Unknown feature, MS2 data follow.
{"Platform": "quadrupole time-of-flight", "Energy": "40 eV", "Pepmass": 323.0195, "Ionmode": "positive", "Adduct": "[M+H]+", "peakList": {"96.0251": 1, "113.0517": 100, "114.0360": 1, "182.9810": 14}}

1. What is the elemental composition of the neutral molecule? C14H12BrFN2O
2. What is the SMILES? Cc1c(Br)cccc1CC(=O)Nc1ccncc1F
3. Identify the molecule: 2-(3-bromo-2-methylphenyl)-N-(3-fluoropyridin-4-yl)acetamide
